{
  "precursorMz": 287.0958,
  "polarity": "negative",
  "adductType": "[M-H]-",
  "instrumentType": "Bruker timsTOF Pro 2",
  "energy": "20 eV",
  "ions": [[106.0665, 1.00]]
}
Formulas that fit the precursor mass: C16H17ClN2O (+0.5 ppm), C17H12N4O (+6.8 ppm), C13H17FO6 (+7.5 ppm); 39 CHNOPSFCl formulas within 10 ppm
Elemental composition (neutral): C16H17ClN2O
Identify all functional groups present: amide; benzene ring; pyridine; aryl chloride
Report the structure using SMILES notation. C(C(=O)NC(C)c1ccccc1Cl)c1ccncc1C
Compound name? N-[(1S)-1-(2-chlorophenyl)ethyl]-2-(3-methylpyridin-4-yl)acetamide
